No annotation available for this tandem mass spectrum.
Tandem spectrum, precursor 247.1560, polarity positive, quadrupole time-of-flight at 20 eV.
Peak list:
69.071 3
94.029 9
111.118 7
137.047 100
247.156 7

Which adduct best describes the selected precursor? [M+H]+
Formula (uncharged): C13H18N4O
SMILES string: c1coc(-c2nnn(CC3CCCCCC3)n2)c1
